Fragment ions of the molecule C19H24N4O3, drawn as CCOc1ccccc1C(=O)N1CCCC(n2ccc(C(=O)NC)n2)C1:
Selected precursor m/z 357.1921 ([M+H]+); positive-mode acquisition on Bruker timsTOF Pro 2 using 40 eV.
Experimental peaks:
strong (>30%): 121.065 [C8H9O+] 121.029 [C7H5O2+] 149.060 [C9H9O2+]
medium (5-30%): 131.050 [C9H7O+] 93.071 [C7H9+] 103.055 [C8H7+] 93.034 [C6H5O+]
weak (<5%): 77.040 [C6H5+]
